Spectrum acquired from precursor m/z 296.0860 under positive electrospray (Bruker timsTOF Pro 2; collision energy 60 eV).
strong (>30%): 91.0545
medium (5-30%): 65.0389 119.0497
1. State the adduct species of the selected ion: [M+H]+
2. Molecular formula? C16H13N3OS
3. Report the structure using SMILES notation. Cc1ccc(C(=O)Nc2nc(-c3ccccc3)ns2)cc1
